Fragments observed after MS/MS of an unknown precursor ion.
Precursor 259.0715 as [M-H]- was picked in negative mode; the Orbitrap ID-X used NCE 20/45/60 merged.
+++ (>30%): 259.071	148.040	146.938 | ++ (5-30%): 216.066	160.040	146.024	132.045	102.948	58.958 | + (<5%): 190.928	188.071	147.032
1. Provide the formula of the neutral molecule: C13H12N2O4
2. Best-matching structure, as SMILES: O=C1CCC(N2Cc3cc(O)ccc3C2=O)C(=O)N1
